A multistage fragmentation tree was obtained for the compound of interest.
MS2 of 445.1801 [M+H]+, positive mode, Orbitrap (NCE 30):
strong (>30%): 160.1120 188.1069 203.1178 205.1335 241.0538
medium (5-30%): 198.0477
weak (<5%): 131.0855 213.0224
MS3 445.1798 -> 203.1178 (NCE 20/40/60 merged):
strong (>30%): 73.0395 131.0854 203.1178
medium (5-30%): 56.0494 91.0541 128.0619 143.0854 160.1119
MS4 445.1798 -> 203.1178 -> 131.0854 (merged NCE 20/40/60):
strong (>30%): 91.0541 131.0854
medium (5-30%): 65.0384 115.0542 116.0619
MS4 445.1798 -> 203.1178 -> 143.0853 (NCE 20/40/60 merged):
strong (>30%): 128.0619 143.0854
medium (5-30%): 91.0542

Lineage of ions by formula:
C23H27ClFN4O2+ -(C11H12ClFN2O)-> C12H15N2O+ -(C2H4N2O)-> C10H11+
C23H27ClFN4O2+ -(C11H12ClFN2O)-> C12H15N2O+ -(CH4N2O)-> C11H11+
Formula	C23H26ClFN4O2
Smiles	NC(=O)C1(c2ccccc2)CCN(C(=O)NC2CCN(c3ccc(Cl)c(F)c3)C2)CC1
